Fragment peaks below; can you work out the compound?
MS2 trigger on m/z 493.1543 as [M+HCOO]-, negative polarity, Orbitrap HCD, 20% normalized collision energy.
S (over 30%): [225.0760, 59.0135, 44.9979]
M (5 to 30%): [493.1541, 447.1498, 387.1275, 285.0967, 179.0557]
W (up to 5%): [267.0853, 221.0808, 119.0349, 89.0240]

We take [M+HCOO]-, so the intact neutral weighs 493.1543 - 44.9982 = 448.1561 Da.
With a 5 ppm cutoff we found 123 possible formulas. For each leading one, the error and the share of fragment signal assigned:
C16H28N6O5S2 -0.4 ppm, 97%
C21H22F2N4O5 +0.6 ppm, 97%
C16H20N10O6 -1.4 ppm, 97%
C19H28O12 -4.4 ppm, 100%
Tied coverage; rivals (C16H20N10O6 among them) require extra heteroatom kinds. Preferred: C19H28O12, -4.4 ppm, RDBE 6.
Breaking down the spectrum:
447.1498 C19H27O12-, loss of formic acid from the adduct (CH2O2)
387.1275 C17H23O10-, loss of C3H6O4
285.0967 C13H17O7-, loss of C7H12O7
225.0760 C11H13O5-, loss of C9H16O9
179.0557 C6H11O6-, loss of C14H18O8
59.0135 C2H3O2-, loss of C18H26O12; acetate or sugar cross-ring ion
44.9979 CHO2-, loss of C19H28O12
Answer: C19H28O12, COC(=O)C1=COC(OC2OC(CO)C(O)C(O)C2O)C2C1C(O)CC2(C)OC(C)=O
Predicted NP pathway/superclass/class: Terpenoids; Monoterpenoids
Which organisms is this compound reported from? Barleria lupulina, Barleria prionitis, Phlomoides rotata and others
